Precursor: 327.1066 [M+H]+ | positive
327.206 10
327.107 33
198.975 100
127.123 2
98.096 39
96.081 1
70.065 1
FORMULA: C15H23BrN2O
RDBE: 5
SMILES: COc1ccc(CN(C)C2CCN(C)CC2)cc1Br
NAME: N-(3-bromo-4-methoxybenzyl)-N,1-dimethyl-4-piperidinamine
INSTRUMENT: Orbitrap ID-X
COLLISION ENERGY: NCE 20
